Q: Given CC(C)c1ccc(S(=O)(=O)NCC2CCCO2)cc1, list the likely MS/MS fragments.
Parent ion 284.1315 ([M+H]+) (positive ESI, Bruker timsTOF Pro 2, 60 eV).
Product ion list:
# ABUNDANT (above 30% of base peak)
91.054
# LESS ABUNDANT (5-30%)
117.070; 115.055; 104.062; 103.054; 79.054; 77.039; 65.039
